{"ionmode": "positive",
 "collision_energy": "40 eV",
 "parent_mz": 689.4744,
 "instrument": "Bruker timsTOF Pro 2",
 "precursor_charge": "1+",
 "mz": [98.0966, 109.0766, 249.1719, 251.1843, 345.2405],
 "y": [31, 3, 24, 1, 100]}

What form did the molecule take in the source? [2M+H]+. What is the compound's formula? C18H28N6O. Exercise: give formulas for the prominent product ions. 345.2405 C18H29N6O+, 249.1719 C13H21N4O+, 109.0766 C6H9N2+, 98.0966 C6H12N+. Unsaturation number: 8. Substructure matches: urea, pyrazole. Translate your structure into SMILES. CCn1cc(CNC(=O)N2CCCCCC2c2c(C)n[nH]c2C)cn1.
